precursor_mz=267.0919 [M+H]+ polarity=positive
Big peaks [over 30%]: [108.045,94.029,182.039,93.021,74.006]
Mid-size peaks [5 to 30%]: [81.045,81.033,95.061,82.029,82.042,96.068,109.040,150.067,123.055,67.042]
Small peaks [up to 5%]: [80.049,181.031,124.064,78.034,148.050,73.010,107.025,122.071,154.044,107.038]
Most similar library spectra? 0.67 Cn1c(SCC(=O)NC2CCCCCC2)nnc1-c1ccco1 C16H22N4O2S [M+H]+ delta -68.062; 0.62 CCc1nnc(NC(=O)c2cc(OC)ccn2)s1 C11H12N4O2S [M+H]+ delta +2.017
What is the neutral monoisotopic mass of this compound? 266.0837
Candidate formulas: C8H15FN4O3S (-1.0 ppm), C11H14N4O2S (+3.3 ppm), C18H15Cl (-6.0 ppm), C8H12F2N4O4 (+7.4 ppm), C10H18O6S (+8.3 ppm); 26 CHNOPSFCl formulas within 10 ppm
Composition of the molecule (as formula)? C11H14N4O2S
Precursor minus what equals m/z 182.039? C4H7NO
Substructures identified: amide, thioether, furan
In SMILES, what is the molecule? CCC(Sc1nnc(-c2ccco2)n1C)C(N)=O
Instrument: Bruker timsTOF Pro 2
CE: 60 eV
CCS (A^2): 155.1
